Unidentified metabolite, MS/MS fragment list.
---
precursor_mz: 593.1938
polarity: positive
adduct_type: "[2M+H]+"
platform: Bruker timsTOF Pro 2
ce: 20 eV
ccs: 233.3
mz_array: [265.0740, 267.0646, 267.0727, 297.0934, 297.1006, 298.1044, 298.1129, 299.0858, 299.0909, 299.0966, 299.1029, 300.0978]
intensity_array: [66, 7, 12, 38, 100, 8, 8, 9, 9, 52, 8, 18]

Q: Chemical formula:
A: C14H17ClN2O3
Q: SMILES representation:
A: COC(CNC(=O)C1CCC(=O)N1)c1cccc(Cl)c1
